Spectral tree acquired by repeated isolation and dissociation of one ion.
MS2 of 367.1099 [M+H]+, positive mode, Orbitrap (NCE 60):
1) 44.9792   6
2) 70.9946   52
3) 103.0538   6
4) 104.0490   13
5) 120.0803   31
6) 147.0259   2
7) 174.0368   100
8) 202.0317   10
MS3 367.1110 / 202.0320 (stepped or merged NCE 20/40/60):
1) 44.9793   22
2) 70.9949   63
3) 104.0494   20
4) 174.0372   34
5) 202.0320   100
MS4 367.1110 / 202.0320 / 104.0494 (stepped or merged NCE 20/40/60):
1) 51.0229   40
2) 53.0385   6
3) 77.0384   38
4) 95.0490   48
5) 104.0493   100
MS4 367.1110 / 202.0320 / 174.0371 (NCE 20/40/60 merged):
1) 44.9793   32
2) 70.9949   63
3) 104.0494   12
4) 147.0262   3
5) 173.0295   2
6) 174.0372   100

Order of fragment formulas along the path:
C20H19N2O3S+, minus C9H11NO2 gives C11H8NOS+, minus CO gives C10H8NS+
Best-fit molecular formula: C20H18N2O3S. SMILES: C(c1ccccc1)C(NC(=O)Cc1csc(-c2ccccc2)n1)C(=O)O.
